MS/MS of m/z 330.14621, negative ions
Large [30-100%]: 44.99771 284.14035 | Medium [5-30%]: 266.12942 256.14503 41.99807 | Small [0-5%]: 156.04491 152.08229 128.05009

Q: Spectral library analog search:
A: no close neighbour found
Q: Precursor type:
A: [M+HCOO]-
Q: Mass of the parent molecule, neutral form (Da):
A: 285.1477
Q: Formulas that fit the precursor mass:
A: C8H21ClFN7O (0.0 ppm), C16H19N3O2 (+1.0 ppm), C13H20FN3O3 (-3.0 ppm), C11H20ClN7 (+4.0 ppm), C14H24NO3P (-4.8 ppm); 11 CHNOPSFCl formulas within 5 ppm
Q: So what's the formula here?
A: C16H19N3O2
Q: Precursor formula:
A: C17H20N3O4-
Q: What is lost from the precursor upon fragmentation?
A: CH2O2 (formic acid from the adduct) to 284.14035
Q: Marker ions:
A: 41.99807 = cyanate
Q: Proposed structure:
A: CCc1nn(C)cc1C(=O)NC1c2ccccc2CC1O
Q: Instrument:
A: Orbitrap ID-X
Q: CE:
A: NCE 15/20/60 merged
